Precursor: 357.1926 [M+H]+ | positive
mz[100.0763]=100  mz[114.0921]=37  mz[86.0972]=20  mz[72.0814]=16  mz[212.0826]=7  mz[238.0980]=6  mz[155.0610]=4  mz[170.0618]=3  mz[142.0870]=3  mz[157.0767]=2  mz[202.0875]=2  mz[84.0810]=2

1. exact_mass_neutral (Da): 356.1848
2. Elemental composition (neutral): C19H24N4O3
3. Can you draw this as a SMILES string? COCCn1c(-c2nnc(C3CN(C)CC(C)O3)o2)cc2ccccc21
4. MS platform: Bruker timsTOF Pro 2
5. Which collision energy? 40 eV
6. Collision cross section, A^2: 199.6
